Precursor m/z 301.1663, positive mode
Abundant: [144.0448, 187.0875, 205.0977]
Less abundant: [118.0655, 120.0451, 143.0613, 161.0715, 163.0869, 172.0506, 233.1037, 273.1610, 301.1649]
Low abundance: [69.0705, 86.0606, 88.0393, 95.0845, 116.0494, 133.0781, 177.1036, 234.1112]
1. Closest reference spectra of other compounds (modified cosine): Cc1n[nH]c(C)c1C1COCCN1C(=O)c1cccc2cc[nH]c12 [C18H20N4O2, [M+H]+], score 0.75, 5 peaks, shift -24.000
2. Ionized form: [M+H]+
3. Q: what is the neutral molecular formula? C16H20N4O2
4. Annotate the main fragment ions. 233.1037 C11H13N4O2+, 172.0506 C9H6N3O+, 144.0448 C9H6NO+, 120.0451 C7H6NO+, 118.0655 C8H8N+
5. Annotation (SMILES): O=C(NCCOC1CCCC1)c1ccccc1-n1ccnn1
6. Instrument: Bruker timsTOF Pro 2
7. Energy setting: 20 eV
8. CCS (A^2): 170.4
